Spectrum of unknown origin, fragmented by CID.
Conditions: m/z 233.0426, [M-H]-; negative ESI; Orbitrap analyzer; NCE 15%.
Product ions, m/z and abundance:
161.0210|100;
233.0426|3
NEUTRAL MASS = 234.0504
PRECURSOR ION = C10H8F3O3-
FORMULA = C10H9F3O3
RDBE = 5
GROUPS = carboxylic acid; benzene ring; trifluoromethyl
SMILES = CC(Oc1ccccc1C(F)(F)F)C(=O)O
